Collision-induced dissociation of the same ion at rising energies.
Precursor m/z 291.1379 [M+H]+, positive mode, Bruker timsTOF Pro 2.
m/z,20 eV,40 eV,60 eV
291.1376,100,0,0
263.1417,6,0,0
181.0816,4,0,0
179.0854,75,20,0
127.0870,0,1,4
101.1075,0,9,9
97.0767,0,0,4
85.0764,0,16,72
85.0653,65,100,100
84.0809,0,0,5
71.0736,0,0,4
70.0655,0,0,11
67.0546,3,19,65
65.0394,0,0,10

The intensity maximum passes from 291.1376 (C12H23N2O4S+) at low energy to 85.0653 (C5H9O+) at high energy.
Formula	C12H22N2O4S
Smiles	CC1CN(C(=O)C2CCCCO2)CCN1S(C)(=O)=O
